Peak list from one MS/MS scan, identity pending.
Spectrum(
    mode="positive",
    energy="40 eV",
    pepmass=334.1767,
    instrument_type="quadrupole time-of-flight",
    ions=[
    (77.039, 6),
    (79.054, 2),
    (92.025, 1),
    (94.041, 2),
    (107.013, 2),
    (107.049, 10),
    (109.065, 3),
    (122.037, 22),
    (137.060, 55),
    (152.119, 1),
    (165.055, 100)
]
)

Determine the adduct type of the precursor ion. [M+H]+
State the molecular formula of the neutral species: C17H23N3O4
Canonical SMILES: COc1cc(OC)cc(C(=O)N2CCCC(N3CCNC3=O)C2)c1
